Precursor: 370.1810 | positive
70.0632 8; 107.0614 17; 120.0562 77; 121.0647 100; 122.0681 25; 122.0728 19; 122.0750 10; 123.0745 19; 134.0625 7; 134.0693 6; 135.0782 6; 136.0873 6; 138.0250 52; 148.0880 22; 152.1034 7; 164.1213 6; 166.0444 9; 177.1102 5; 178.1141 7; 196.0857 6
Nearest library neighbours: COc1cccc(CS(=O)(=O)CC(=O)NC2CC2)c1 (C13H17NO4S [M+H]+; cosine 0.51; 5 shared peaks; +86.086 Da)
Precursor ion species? [M+H]+
Neutral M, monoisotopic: 369.1736
Molecular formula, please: C18H23N7S
Annotated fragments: 148.0880 C8H10N3+, 121.0647 C6H7N3+, 120.0562 C6H6N3+
Q: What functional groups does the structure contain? tertiary amine; pyridine; piperazine; pyrazole; thiazole
Any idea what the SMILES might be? CN1CCN(c2ccc(NCc3nc(-c4cnn(C)c4)cs3)nc2)CC1
Instrument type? Bruker timsTOF Pro 2
Collision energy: 60 eV
CCS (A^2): 193.0
